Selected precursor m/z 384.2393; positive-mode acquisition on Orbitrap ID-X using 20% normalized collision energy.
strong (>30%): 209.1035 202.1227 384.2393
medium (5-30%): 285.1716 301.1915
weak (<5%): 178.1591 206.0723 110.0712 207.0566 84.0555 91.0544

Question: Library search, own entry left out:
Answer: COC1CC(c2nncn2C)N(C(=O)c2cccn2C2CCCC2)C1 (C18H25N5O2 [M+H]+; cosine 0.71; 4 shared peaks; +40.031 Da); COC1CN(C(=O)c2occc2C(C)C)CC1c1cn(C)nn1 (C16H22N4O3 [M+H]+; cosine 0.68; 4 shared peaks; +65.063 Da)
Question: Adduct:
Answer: [M+H]+
Question: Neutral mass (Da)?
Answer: 383.2321
Question: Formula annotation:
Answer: C21H29N5O2
Question: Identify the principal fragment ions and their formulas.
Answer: 301.1915 C18H25N2O2+; 209.1035 C9H13N4O2+; 202.1227 C13H16NO+
Question: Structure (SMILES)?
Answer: COC1CC(c2nncn2C)N(C(=O)N2CCC(Cc3ccccc3)CC2)C1
Question: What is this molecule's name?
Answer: 4-benzyl-1-[(2S,4R)-4-methoxy-2-(4-methyl-4H-1,2,4-triazol-3-yl)pyrrolidine-1-carbonyl]piperidine
